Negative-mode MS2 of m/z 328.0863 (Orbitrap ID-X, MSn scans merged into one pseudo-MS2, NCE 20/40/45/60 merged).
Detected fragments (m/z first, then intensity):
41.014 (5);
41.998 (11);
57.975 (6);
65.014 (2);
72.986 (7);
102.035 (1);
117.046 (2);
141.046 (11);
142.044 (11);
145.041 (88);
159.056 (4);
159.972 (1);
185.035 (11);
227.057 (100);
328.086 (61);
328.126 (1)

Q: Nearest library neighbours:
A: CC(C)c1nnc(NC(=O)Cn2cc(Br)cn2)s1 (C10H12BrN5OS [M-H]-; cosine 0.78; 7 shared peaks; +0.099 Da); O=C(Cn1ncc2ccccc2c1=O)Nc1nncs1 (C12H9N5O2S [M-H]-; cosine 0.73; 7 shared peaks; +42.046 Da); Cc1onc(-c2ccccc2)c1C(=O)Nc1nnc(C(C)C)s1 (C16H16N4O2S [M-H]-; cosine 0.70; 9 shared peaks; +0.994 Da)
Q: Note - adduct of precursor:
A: [M-H]-
Q: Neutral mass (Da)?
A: 329.0946
Q: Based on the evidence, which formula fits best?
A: C15H15N5O2S
Q: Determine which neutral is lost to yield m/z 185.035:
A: C5H9N3S
Q: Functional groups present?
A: amide; benzene ring; pyrimidine
Q: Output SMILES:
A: c1(=O)c2ccccc2ncn1CC(=O)Nc1nnc(CCC)s1
